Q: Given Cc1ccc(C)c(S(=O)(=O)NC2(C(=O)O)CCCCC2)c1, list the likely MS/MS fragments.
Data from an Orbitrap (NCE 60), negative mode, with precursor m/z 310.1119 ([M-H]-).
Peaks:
       MZ abundance       Ion
=============================
 184.0427      1000 C8H10NO2S-
  63.9618       572      O2S-
 169.0319       502  C8H9O2S-
 105.0703       140     C8H9-
 120.0812       132
  79.9806        83   H2NO2S-
  78.9728        52    HNO2S-
 121.0652        43
